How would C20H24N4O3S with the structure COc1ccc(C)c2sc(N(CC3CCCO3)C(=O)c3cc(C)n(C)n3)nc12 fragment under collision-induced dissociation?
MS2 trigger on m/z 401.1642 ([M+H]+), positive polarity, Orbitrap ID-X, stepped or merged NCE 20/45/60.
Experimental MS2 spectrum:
54.034 ... 24
67.054 ... 22
85.064 ... 66
123.055 ... 532
141.065 ... 1000
206.128 ... 47
233.074 ... 28
261.105 ... 53
401.164 ... 807
